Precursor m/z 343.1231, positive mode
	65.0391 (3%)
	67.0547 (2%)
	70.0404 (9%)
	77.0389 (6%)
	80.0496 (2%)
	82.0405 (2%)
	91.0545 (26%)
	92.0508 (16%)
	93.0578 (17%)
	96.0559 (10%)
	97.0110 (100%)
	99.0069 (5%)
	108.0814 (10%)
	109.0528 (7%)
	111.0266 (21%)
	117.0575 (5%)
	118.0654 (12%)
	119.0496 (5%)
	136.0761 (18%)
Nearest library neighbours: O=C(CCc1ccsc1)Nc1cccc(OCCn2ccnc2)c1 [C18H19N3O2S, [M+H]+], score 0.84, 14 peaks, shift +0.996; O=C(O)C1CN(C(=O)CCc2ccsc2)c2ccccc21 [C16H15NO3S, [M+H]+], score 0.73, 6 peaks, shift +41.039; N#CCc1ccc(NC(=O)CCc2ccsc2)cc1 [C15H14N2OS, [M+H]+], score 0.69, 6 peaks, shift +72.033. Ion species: [M+H]+. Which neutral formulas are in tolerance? C11H24Cl2N6S (-0.6 ppm), C17H18N4O2S (+2.3 ppm), C14H24F2O3S2 (+6.8 ppm); 79 CHNOPSFCl formulas within 10 ppm. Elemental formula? C17H18N4O2S. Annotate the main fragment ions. 136.0761 C8H10NO+; 111.0266 C6H7S+; 97.0110 C5H5S+; 93.0578 C6H7N+; 91.0545 C7H7+. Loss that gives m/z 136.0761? C9H9N3OS. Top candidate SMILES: O=C(CCc1ccsc1)Nc1cccc(OCCn2cncn2)c1. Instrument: Bruker timsTOF Pro 2. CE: 60 eV. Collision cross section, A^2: 171.1.
